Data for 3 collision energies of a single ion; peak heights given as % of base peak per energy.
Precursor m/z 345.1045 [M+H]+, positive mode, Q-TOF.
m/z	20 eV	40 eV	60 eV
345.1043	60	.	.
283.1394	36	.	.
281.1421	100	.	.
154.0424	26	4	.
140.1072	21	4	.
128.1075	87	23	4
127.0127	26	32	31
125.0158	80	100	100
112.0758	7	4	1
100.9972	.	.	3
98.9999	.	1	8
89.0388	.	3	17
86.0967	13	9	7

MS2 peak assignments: 140.1072 C8H14NO+; 128.1075 C7H14NO+; 125.0158 C7H6Cl+; 89.0388 C7H5+; 86.0967 C5H12N+. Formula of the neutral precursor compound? C15H21ClN2O3S. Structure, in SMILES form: O=C(CCNS(=O)(=O)Cc1ccccc1Cl)N1CCCCC1.
